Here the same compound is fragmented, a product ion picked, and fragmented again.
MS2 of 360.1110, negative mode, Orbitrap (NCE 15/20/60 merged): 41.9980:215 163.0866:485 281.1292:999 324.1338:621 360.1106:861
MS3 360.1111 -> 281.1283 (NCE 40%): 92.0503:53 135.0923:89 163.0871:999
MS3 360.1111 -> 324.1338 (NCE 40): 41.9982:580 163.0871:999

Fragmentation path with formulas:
C18H19ClN3O3- -(CH2ClNO)-> C17H17N2O2-
C18H19ClN3O3- -(ClH)-> C18H18N3O3-
Adduct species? [M+Cl]-. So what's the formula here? C18H19N3O3. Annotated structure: CN(C)C(=O)c1cccc(NC(=O)NC2COc3ccccc32)c1.
